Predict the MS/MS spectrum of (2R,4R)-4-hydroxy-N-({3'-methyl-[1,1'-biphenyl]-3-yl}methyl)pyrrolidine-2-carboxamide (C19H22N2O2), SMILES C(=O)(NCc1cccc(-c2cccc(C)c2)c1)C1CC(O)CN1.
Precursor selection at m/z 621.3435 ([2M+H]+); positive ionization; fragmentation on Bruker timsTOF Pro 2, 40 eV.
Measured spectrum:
86.0607 43 C4H8NO+
137.0713 2
181.1016 28 C14H13+
198.1283 15 C14H16N+
266.1550 11 C18H20NO+
311.1761 100 C19H23N2O2+
